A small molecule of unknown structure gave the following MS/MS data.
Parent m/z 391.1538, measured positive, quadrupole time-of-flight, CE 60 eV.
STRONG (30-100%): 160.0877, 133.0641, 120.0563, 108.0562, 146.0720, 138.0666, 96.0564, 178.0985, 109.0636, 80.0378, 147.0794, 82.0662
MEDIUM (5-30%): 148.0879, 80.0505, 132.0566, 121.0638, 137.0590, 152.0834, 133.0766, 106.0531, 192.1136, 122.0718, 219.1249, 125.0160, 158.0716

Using [M+H]+, the arithmetic 391.1538 - 1.0073 gives 390.1465 Da for M.
Of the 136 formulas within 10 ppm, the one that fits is C19H23ClN4O3 (+1.7 ppm, RDBE 10).
Product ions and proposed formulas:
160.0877 C9H10N3+, loss of C10H14ClNO3
146.0720 C8H8N3+, loss of C11H16ClNO3
133.0641 C9H9O+, loss of C10H15ClN4O2
120.0563 C6H6N3+, loss of C13H18ClNO3
108.0562 C5H6N3+, loss of C14H18ClNO3
This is 2-(4-chloro-2-methylphenoxy)-N-{[(2S,4S)-4-methoxy-1-(pyrimidin-4-yl)pyrrolidin-2-yl]methyl}acetamide (C19H23ClN4O3): COC1CC(CNC(=O)COc2ccc(Cl)cc2C)N(c2ccncn2)C1
